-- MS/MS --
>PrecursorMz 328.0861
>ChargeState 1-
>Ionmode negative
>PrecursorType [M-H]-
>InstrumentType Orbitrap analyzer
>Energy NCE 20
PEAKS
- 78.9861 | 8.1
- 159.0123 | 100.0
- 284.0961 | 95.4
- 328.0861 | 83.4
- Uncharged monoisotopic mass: 329.0933
- Formulas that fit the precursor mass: C10H15F4N5OS (+0.1 ppm), C14H19NO6S (+0.2 ppm), C10H16ClN9S (-1.3 ppm), C9H20ClN5O4S (+2.8 ppm), C15H15N5O2S (-3.9 ppm); 29 CHNOPSFCl formulas within 5 ppm
- Which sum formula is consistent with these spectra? C14H19NO6S
- Major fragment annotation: 284.0961 C13H18NO4S-, 159.0123 C6H7O3S-, 78.9861 CH3O2S-
- Proposed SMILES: C(=O)(O)CC1CCCCN1C(=O)c1cc(S(C)(=O)=O)c(C)o1
